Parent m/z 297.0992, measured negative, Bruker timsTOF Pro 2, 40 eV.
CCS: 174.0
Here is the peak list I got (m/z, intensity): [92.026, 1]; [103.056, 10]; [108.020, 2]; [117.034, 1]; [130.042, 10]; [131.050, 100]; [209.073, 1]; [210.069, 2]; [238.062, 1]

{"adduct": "[M-H]-", "formula": "C15H14N4O3", "smiles": "NC(=O)Cn1cc(NC(=O)C2=Cc3ccccc3OC2)cn1", "name": "N-[1-(carbamoylmethyl)-1H-pyrazol-4-yl]-2H-chromene-3-carboxamide"}
